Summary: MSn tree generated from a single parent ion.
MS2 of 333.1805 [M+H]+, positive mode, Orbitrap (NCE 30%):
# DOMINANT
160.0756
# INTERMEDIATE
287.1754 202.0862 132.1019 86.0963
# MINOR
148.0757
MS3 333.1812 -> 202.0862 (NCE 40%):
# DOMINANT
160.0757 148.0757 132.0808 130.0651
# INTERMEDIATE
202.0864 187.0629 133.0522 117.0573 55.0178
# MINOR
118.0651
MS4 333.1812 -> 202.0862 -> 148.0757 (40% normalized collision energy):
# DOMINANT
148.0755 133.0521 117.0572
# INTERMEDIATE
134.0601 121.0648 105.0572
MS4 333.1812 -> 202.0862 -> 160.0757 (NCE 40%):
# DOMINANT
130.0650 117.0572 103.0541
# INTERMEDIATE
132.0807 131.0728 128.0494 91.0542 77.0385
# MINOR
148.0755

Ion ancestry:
C18H25N2O4+ -(C6H13NO2)-> C12H12NO2+ -(C3H2O)-> C9H10NO+
C18H25N2O4+ -(C6H13NO2)-> C12H12NO2+ -(C2H2O)-> C10H10NO+
Formula	C18H24N2O4
Smiles	COc1cccc2ccn(CCC(=O)NC(CC(C)C)C(=O)O)c12
